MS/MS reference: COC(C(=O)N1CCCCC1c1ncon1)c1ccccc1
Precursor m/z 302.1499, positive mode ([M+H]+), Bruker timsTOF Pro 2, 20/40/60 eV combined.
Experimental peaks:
peakList:
  - {m_z: 77.0386, i: 0.113}
  - {m_z: 79.0545, i: 0.061}
  - {m_z: 82.0652, i: 0.076}
  - {m_z: 84.0808, i: 0.492}
  - {m_z: 91.0546, i: 0.876}
  - {m_z: 94.0654, i: 0.036}
  - {m_z: 104.0497, i: 0.153}
  - {m_z: 105.0339, i: 0.043}
  - {m_z: 106.0654, i: 0.137}
  - {m_z: 109.0765, i: 0.027}
  - {m_z: 121.0652, i: 0.113}
  - {m_z: 124.0509, i: 0.030}
  - {m_z: 131.0609, i: 0.134}
  - {m_z: 132.0448, i: 0.181}
  - {m_z: 137.0715, i: 0.226}
  - {m_z: 152.0824, i: 0.068}
  - {m_z: 199.1233, i: 0.043}
  - {m_z: 200.1074, i: 0.034}
  - {m_z: 242.1292, i: 1.000}
  - {m_z: 270.1235, i: 0.112}
Ion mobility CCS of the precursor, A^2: 163.9
